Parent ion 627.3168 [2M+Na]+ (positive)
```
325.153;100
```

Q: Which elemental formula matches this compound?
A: C17H22N2O3
Q: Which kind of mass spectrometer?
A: Bruker timsTOF Pro 2
Q: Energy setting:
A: 40 eV
Q: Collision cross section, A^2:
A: 250.5
